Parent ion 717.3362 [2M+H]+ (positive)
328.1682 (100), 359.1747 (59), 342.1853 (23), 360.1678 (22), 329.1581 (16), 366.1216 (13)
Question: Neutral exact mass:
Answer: 358.1641
Question: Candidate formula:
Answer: C18H22N4O4
Question: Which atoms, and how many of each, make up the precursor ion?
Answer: C36H45N8O8+
Question: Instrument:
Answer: Bruker timsTOF Pro 2
Question: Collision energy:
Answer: 20 eV
Question: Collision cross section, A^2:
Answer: 250.8
